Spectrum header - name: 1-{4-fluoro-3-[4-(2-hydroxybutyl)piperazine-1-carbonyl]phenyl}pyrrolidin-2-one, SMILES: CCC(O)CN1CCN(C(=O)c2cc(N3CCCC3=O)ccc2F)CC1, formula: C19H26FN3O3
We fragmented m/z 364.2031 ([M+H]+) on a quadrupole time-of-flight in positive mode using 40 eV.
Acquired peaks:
150.0359:27[C8H5FNO+] 178.0674:111[C10H9FNO+] 205.0781:25[C11H10FN2O+] 206.0619:999[C11H9FNO2+] 249.1042:102[C13H14FN2O2+] 275.1202:90[C15H16FN2O2+] 303.1507:35[C17H20FN2O2+] 304.1471:36[C16H19FN3O2+] 321.1622:33[C17H22FN2O3+] 346.1938:42[C19H25FN3O2+]
